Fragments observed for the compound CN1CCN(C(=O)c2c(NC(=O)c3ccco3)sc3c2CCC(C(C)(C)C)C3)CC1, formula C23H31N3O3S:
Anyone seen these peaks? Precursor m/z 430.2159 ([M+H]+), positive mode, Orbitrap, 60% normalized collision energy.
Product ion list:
ion at 330.116, 50
ion at 302.121, 2
ion at 274.127, 3
ion at 262.090, 14
ion at 209.081, 7
ion at 203.081, 3
ion at 181.050, 4
ion at 153.018, 2
ion at 109.029, 2
ion at 101.107, 100
ion at 99.092, 4
ion at 95.013, 83
ion at 58.065, 12
